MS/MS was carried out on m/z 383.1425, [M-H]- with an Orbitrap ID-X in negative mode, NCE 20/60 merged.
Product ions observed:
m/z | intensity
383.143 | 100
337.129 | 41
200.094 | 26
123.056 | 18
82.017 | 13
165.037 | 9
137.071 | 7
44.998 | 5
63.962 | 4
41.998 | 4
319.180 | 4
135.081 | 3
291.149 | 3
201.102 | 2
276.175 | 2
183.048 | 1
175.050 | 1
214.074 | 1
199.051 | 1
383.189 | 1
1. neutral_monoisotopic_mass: 384.1508
2. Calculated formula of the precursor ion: C21H23N2O3S-
3. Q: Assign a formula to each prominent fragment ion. 200.094 C12H12N2O-, 165.037 C9H9OS-, 63.962 O2S-
4. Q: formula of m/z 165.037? C9H9OS-
5. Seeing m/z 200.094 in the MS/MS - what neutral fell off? C9H11O2S
6. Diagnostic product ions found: 41.998 = cyanate
7. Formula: C21H24N2O3S
8. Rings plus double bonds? 11
9. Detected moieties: lactam, aniline nitrogen, sulfonamide, benzene ring
10. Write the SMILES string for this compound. Cc1cc(C)c(S(=O)(=O)Nc2cc3c4c(c2)C(C)C(=O)N4CCC3)c(C)c1
